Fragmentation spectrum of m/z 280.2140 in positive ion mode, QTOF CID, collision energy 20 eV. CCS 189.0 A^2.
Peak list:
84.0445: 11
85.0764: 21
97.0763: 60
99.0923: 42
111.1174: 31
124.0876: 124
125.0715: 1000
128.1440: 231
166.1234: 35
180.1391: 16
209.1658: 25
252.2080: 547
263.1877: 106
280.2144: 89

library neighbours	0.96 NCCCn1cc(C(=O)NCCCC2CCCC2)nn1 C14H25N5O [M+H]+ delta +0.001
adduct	[M+H]+
candidate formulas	C14H25N5O (+2.9 ppm), C12H30N3O2P (-3.0 ppm), C11H29N5OS (-9.2 ppm); 6 CHNOPSFCl formulas within 10 ppm
formula	C14H25N5O
fragments	263.1877 C14H23N4O+, 128.1440 C8H18N+, 111.1174 C8H15+
neutral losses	H3N (ammonia) to 263.1877
smiles	NCCCn1cc(C(=O)NCCC2CCCCC2)nn1
